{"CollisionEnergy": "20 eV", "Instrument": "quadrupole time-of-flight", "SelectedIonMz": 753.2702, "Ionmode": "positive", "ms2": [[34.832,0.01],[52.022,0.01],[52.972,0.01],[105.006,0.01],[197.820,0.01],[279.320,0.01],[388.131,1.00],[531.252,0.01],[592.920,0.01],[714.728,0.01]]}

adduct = [2M+Na]+
neutral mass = 365.1409
formula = C17H23N3O4S
precursor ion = C34H46N6NaO8S2+
smiles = NC(=O)C1(NC(=O)C2CCCN(S(=O)(=O)Cc3ccccc3)C2)CC1
